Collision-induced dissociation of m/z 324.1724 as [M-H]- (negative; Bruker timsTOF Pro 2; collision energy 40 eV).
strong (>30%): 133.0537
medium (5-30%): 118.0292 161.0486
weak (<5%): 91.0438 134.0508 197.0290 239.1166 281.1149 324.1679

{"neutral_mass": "325.1790", "precursor_ion": "C19H22N3O2-", "fragments": "161.0486 C9H7NO2-; 133.0537 C8H7NO-; 118.0292 C7H4NO-", "formula": "C19H23N3O2", "name": "4-acetamido-N-[2-methyl-1-(3-methylpyridin-2-yl)propyl]benzamide", "smiles": "n1cccc(C)c1C(NC(=O)c1ccc(NC(C)=O)cc1)C(C)C"}
